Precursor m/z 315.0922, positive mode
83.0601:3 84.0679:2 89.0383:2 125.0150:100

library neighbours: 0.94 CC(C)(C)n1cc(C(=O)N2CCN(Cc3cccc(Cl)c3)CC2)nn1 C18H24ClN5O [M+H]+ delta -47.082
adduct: [M+H]+
formula: C14H19ClN2O2S
smiles: O=S(=O)(C1CC1)N1CCN(Cc2ccc(Cl)cc2)CC1
instrument: Orbitrap ID-X
collision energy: 60% (normalized)
